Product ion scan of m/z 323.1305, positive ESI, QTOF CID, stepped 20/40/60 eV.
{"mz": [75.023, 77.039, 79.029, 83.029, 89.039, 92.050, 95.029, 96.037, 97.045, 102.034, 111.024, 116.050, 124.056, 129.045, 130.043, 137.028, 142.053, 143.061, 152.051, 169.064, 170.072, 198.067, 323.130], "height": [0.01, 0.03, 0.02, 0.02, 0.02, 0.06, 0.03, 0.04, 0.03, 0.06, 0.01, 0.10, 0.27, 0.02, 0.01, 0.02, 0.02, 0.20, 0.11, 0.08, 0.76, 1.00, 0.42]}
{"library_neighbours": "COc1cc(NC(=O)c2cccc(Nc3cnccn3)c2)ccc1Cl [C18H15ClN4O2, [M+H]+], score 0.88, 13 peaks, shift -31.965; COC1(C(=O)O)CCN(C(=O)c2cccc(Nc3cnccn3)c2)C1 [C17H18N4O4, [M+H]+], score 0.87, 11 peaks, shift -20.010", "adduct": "[M+H]+", "formula": "C18H15FN4O", "fragments": "198.067 C11H8N3O+, 152.051 C8H7FNO+, 124.056 C7H7FN+, 116.050 C8H6N+, 102.034 C7H4N+", "rdbe": "13", "smiles": "CN(C(=O)c1cccc(Nc2cnccn2)c1)c1ccc(F)cc1"}
